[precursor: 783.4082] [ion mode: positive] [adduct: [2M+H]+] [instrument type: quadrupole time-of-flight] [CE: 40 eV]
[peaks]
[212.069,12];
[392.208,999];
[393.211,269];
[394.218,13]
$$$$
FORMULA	C22H25N5O2
PRECURSOR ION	C44H51N10O4+
FRAGMENTS	392.208 C22H26N5O2+
